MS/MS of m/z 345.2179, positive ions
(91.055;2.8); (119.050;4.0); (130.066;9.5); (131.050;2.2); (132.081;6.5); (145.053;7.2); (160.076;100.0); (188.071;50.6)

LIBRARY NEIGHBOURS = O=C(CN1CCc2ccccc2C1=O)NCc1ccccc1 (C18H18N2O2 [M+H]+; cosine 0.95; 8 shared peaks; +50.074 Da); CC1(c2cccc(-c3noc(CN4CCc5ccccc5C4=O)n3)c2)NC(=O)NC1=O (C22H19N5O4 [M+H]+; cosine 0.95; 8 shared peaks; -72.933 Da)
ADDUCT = [M+H]+
NEUTRAL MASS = 344.2100
FORMULA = C20H28N2O3
GROUPS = amide; lactam; methoxy; benzene ring
SMILES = c1cccc2c1C(=O)N(CC(=O)NC1CC(OC)C1(CC)CC)CC2
NAME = N-(2,2-diethyl-3-methoxycyclobutyl)-2-(1-oxo-1,2,3,4-tetrahydroisoquinolin-2-yl)acetamide
INSTRUMENT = Bruker timsTOF Pro 2
COLLISION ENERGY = stepped 20/40/60 eV
CCS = 265.0
